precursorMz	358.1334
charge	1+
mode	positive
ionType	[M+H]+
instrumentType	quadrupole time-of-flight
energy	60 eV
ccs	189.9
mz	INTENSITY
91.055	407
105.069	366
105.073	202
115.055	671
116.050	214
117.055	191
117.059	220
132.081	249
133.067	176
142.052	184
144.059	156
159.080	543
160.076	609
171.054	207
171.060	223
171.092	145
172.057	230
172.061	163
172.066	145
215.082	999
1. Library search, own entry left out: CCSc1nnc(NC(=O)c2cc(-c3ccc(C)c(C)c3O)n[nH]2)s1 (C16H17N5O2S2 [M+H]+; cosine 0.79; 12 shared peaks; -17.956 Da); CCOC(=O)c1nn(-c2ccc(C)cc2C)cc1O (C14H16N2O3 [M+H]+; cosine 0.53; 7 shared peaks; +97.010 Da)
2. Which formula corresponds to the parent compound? C17H19N5O2S
3. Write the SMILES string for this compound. Cc1ccc(-c2cc(C(=O)Nc3nnc(C(C)C)s3)[nH]n2)c(O)c1C
